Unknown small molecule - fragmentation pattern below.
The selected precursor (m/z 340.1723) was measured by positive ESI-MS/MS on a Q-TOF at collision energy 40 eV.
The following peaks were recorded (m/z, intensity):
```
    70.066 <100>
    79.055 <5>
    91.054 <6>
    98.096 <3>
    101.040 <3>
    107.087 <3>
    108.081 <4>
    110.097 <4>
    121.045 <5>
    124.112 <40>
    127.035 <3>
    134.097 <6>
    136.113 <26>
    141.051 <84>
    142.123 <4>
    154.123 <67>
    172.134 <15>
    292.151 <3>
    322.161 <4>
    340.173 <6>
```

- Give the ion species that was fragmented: [M+H]+
- MolecularFormula: C18H23F2NO3
- What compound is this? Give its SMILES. O=C(CCc1cccc(F)c1F)N1CCCC1C1COCCC1O
